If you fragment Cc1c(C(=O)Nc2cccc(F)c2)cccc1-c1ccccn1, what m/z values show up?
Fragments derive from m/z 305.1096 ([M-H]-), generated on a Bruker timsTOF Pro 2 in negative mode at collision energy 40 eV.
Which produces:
dominant, over 30%: m/z 166.067 [C12H8N-] 136.020 [C7H3FNO-] 110.041 [C6H5FN-] 305.109 [C19H14FN2O-]
intermediate, 5 to 30%: m/z 168.082 [C12H10N-] 116.014 [C7H2NO-]
minor, up to 5%: m/z 90.034 [C6H4N-] 88.018 [C6H2N-] 260.089
Collision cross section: 177.8
